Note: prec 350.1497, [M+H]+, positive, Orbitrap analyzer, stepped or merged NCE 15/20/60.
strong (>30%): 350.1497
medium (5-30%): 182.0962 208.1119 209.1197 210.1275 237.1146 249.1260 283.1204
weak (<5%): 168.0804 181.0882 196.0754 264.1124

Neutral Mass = 349.1426
Precursor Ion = C20H20N3O3+
Formula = C20H19N3O3
Groups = carboxylic acid, benzene ring, pyridine, pyrazole
Smiles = O=C(O)C1CCOC1c1cncc(-c2cccc(Cn3cccn3)c2)c1
Name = rac-(2R,3R)-2-(5-{3-[(1H-pyrazol-1-yl)methyl]phenyl}pyridin-3-yl)oxolane-3-carboxylic acid
